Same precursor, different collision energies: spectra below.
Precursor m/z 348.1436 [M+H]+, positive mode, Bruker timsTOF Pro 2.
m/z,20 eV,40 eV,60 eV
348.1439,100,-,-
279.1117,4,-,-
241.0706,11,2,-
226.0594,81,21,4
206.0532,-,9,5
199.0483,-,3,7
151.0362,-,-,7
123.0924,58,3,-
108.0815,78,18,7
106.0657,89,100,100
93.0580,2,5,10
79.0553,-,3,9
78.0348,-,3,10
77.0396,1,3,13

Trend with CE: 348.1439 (C17H17F3N5+) dominant early, 106.0657 (C7H8N+) dominant late.
Formula	C17H16F3N5
Smiles	Cc1ncccc1CNC(c1cccc(C(F)(F)F)c1)c1nnc[nH]1
